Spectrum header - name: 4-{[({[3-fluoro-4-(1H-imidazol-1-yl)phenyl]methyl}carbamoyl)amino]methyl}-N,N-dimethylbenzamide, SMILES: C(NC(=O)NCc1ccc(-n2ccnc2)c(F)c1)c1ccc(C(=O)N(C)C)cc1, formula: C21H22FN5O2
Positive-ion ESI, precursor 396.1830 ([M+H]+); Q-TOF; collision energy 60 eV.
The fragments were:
Strong (> 30 %): m/z 105.0576,148.0566,175.0671 [C10H8FN2+],176.0749 [C10H9FN2+],218.0731 [C11H9FN3O+]
Medium (5–30 %): m/z 77.0394,89.0392,104.0499 [C7H6N+],128.0502,132.0447 [C8H6NO+],134.0971,160.0416 [C9H6NO2+],162.0595 [C9H7FN2+],163.0667 [C9H8FN2+],192.0939 [C10H11FN3+]
Weak (≤ 5 %): m/z 79.0549,101.0391 [C8H5+],121.0456,155.0609 [C10H7N2+],156.0690
CCS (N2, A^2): 186.7
